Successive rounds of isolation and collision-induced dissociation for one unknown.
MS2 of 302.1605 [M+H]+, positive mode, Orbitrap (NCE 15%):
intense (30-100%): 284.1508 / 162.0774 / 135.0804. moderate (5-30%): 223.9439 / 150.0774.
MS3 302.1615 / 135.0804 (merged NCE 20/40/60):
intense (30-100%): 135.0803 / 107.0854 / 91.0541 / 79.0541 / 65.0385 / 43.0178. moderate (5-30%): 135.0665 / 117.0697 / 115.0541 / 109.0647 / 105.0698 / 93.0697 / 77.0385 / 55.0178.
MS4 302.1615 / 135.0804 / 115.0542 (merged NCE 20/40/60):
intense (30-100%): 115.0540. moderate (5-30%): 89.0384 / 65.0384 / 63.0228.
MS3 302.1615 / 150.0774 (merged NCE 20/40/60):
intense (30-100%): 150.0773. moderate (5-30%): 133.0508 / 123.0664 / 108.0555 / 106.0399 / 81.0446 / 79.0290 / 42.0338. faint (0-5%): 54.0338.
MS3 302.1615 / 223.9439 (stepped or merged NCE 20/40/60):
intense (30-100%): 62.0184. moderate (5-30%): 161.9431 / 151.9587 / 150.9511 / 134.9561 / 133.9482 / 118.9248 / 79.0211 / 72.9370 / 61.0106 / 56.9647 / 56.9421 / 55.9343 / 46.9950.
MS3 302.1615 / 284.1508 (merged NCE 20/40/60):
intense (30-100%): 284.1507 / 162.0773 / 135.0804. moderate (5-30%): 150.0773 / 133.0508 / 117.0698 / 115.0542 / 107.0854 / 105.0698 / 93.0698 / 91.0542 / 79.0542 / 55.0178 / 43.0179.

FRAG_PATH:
C15H20N5O2+, minus C6H9N5O gives C9H11O+, minus H4O gives C9H7+
C15H20N5O2+, minus C9H12O2 gives C6H8N5+
C15H20N5O2+, minus H2O gives C15H18N5O+
Q: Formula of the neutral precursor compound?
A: C15H19N5O2
Q: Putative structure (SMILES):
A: Cc1cc(C(O)CCNc2ncnc3c2ncn3C)c(C)o1
